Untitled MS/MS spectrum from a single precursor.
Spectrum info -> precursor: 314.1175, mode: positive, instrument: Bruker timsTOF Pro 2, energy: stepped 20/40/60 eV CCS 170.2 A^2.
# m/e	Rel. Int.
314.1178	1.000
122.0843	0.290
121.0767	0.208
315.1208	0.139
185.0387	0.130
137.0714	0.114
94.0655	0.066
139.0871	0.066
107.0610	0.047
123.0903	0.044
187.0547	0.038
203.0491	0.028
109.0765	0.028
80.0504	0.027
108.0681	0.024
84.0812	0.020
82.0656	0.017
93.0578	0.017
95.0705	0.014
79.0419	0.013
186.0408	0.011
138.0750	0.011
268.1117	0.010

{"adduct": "[M+H]+", "formula": "C13H19N3O4S", "name": "1-{[6-(dimethylamino)pyridin-3-yl]sulfonyl}piperidine-2-carboxylic acid", "smiles": "OC(=O)C1CCCCN1S(=O)(=O)c1ccc(N(C)C)nc1"}
